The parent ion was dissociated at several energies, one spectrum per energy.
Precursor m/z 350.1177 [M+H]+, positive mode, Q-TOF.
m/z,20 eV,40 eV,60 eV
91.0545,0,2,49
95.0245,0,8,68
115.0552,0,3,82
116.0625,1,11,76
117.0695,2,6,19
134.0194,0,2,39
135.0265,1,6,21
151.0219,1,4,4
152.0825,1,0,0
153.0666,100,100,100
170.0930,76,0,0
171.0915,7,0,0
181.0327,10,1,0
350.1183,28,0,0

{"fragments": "170.0930 C7H12N3O2+; 153.0666 C7H9N2O2+; 135.0265 C8H7S+; 116.0625 C9H8+; 115.0552 C9H7+; 95.0245 C4H3N2O+; 91.0545 C7H7+", "formula": "C16H19N3O4S", "smiles": "COCCn1ccc(C(=O)NC2CCS(=O)(=O)c3ccccc32)n1"}
